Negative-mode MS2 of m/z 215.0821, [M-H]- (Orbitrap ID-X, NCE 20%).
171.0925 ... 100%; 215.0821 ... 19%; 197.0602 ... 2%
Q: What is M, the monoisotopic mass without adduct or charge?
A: 216.0899
Q: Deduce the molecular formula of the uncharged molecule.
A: C12H12N2O2
Q: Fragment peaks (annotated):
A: 171.0925 C11H11N2-
Q: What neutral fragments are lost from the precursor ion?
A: CO2 (carbon dioxide) to 171.0925
Q: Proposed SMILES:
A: Cc1cccc(-c2nc(C(=O)O)c(C)[nH]2)c1
